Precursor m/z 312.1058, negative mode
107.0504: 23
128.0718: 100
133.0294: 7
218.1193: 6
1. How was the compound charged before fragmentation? [M-H]-
2. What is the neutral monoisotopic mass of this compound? 313.1126
3. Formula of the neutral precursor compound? C15H17F2NO4
4. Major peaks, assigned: 218.1193 C13H16NO2-; 133.0294 C8H5O2-; 128.0718 C6H10NO2-; 107.0504 C7H7O-
5. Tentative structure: C(=O)(Cc1ccccc1OC(F)F)N1CCC(C)(C(=O)O)C1
6. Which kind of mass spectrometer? Bruker timsTOF Pro 2
7. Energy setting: 40 eV
8. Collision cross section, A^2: 167.9
